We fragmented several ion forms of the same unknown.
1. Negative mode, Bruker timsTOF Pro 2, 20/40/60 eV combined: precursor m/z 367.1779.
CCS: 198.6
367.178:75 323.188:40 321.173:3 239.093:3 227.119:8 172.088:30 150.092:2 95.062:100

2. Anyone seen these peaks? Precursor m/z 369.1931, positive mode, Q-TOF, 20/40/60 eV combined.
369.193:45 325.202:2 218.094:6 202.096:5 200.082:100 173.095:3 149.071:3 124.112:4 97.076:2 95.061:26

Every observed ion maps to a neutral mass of 368.1852 from 367.1779 as [M-H]-, 368.1858 from 369.1931 as [M+H]+.
formula: C20H24N4O3
fragments: from the [M-H]- precursor, 323.188 C19H23N4O-, 239.093 C13H11N4O-, 227.119 C14H15N2O-, 172.088 C10H10N3-, 95.062 C5H7N2-
smiles: C12CCCCC1N(C(=O)c1ccc(-n3nc(C)cc3C)nc1)C(C(=O)O)C2
